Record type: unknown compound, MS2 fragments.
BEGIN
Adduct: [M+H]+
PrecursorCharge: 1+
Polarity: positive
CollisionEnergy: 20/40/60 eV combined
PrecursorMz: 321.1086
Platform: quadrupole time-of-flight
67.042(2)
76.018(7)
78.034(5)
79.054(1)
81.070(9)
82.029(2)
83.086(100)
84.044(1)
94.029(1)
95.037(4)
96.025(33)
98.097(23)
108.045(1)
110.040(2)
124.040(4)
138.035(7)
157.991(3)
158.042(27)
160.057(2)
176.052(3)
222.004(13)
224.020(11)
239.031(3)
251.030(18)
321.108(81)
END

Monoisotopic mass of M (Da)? 320.1006. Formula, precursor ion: C13H19F2N2O3S+. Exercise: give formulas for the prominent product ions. 251.030 C8H9F2N2O3S+, 222.004 C7H6F2NO3S+, 158.042 C7H6F2NO+, 98.097 C6H12N+, 83.086 C6H11+. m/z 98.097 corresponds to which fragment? C6H12N+. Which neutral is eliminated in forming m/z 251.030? C5H10. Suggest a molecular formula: C13H18F2N2O3S. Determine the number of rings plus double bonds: 5. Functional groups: sulfonamide, pyridine, pyrrolidine. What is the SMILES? CC1(C)CCCN1S(=O)(=O)c1cccnc1OCC(F)F.
